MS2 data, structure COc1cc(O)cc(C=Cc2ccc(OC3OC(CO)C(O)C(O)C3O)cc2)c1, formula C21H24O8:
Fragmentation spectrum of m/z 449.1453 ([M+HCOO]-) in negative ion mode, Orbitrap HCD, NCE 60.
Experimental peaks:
241.086 (100) [C15H13O3-]
240.078 (11) [C15H12O3-]
239.071 (11) [C15H11O3-]
226.063 (24) [C14H10O3-]
225.055 (99) [C14H9O3-]
198.068 (5) [C13H10O2-]
197.060 (10) [C13H9O2-]
181.066 (3) [C13H9O-]
44.998 (47) [CHO2-]
